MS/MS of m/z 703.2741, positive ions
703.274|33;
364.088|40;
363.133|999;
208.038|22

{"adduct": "[2M+Na]+", "formula": "C19H20N2O4", "groups": "carboxylic acid; amide; benzene ring; pyridine; pyrrolidine", "smiles": "Cc1c(C(=O)N2CC3CCCC3(C(=O)O)C2)c(O)nc2ccccc12", "instrument": "Bruker timsTOF Pro 2", "collision_energy": "20/40/60 eV combined", "ccs": "262.5"}
